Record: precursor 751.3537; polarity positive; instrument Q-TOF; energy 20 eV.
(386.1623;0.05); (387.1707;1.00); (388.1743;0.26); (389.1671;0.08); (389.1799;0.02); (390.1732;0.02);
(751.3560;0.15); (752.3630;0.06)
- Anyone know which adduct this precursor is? [2M+Na]+
- Predicted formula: C19H28N2O3S
